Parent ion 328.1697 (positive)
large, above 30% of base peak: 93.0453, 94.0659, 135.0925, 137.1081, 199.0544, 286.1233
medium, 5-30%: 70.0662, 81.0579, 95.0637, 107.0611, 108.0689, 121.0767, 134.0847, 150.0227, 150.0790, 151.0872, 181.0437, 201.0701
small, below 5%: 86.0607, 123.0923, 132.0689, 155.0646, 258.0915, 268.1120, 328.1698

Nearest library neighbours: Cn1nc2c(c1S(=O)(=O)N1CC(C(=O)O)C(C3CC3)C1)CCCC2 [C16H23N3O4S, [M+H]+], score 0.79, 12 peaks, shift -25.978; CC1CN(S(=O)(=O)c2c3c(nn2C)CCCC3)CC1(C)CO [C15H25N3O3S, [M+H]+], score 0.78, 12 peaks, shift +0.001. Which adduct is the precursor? [M+H]+. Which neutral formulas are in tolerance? C15H25N3O3S (+2.3 ppm), C14H27ClFNO4 (+3.5 ppm), C9H26N7O2PS (+5.5 ppm), C16H26NO4P (+7.6 ppm); 35 CHNOPSFCl formulas within 10 ppm. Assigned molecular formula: C15H25N3O3S. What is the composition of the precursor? C15H26N3O3S+. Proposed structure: O=S(=O)(c1c2c(nn1C)CCCC2)N1CCC(OC(C)C)C1. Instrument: Bruker timsTOF Pro 2. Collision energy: 40 eV. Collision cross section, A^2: 171.0.
